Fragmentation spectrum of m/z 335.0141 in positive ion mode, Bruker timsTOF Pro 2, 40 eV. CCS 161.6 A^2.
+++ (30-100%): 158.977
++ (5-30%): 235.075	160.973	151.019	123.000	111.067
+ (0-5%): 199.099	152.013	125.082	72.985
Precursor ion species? [M+H]+
Candidate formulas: C15H11O5PS (+1.0 ppm), C10H14F3O3PS2 (-1.7 ppm), C11H12Cl2N4O2S (+3.1 ppm), C7H10ClF2N4O5P (+6.8 ppm), C13H10F3O3PS (+8.3 ppm); 115 CHNOPSFCl formulas within 10 ppm
Which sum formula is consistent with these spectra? C11H12Cl2N4O2S
Which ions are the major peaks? 158.977 C7H5Cl2+; 111.067 C4H7N4+
Best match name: 1-(2,6-dichlorophenyl)-N-(1,3-dimethyl-1H-1,2,4-triazol-5-yl)methanesulfonamide
Propose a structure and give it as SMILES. Cc1nc(NS(=O)(=O)Cc2c(Cl)cccc2Cl)n(C)n1
